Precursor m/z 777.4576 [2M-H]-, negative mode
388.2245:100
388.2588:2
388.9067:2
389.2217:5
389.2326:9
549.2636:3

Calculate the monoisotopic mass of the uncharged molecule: 389.2315
Best-fit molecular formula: C21H31N3O4
Any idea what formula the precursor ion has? C42H61N6O8-
Major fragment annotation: 388.2245 C21H30N3O4-
Instrument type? Bruker timsTOF Pro 2
CE: 40 eV
